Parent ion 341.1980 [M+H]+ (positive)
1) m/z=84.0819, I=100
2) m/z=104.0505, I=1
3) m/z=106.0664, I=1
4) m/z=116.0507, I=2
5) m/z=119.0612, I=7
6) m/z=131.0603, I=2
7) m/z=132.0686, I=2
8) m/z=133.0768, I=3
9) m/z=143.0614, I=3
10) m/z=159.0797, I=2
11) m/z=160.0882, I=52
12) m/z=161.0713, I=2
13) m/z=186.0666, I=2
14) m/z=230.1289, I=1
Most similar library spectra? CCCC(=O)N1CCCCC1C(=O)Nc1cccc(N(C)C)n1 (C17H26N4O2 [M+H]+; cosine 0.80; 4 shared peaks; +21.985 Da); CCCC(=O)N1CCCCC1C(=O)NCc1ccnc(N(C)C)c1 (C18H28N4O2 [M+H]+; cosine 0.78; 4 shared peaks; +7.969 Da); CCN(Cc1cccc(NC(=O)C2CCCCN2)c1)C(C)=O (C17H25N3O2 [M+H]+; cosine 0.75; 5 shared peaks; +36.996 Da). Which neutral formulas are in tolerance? C16H25FN4O3 (-1.0 ppm), C19H24N4O2 (+2.3 ppm), C13H26F2N4O4 (-4.4 ppm); 37 CHNOPSFCl formulas within 10 ppm. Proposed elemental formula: C19H24N4O2. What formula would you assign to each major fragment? 160.0882 C9H10N3+; 143.0614 C9H7N2+; 119.0612 C7H7N2+; 84.0819 C5H10N+. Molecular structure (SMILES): CCCC(=O)N1CCCCC1C(=O)Nc1ccc(-c2ncc[nH]2)cc1. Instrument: Bruker timsTOF Pro 2. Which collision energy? 60 eV. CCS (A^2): 194.0.
